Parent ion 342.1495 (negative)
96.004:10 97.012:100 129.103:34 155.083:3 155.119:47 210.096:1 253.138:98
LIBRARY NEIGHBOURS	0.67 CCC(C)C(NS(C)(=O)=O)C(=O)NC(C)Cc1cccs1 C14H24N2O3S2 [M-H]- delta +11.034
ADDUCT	[M+HCOO]-
NEUTRAL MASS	297.1511
CANDIDATE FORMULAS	C14H23N3O2S (+0.7 ppm), C13H25ClFNO3 (+2.0 ppm), C11H21F2N3O4 (+4.3 ppm), C16H24ClNO2 (+5.9 ppm), C11H25Cl2N5 (+8.7 ppm); 22 CHNOPSFCl formulas within 10 ppm
FORMULA	C14H23N3O2S
FRAGMENTS	253.138 C13H21N2OS-, 155.119 C8H15N2O-, 129.103 C6H13N2O-, 97.012 C5H5S-, 96.004 C5H4S-
SMILES	c1csc(CC(C)NC(=O)C(NC(N)=O)C(C)CC)c1
NAME	2-(carbamoylamino)-3-methyl-N-[1-(thiophen-2-yl)propan-2-yl]pentanamide
INSTRUMENT	Bruker timsTOF Pro 2
COLLISION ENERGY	40 eV
CCS	179.4
